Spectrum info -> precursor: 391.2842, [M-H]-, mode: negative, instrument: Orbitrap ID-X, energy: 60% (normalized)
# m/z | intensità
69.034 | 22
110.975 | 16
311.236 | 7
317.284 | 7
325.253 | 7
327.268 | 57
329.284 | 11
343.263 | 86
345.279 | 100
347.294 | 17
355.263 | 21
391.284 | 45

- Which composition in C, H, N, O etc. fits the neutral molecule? C24H40O4
- Top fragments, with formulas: 355.263 C24H35O2-, 347.294 C23H39O2-, 345.279 C23H37O2-, 343.263 C23H35O2-, 329.284 C23H37O-, 327.268 C23H35O-, 317.284 C22H37O-, 69.034 C4H5O-
- How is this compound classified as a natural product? Terpenoids / Steroids
- Any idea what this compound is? Deoxycholic acid
- Enter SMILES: CC(CCC(=O)O)C1CCC2C3CCC4CC(O)CCC4(C)C3CC(O)C12C
- Exam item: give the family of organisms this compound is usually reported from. Hominidae
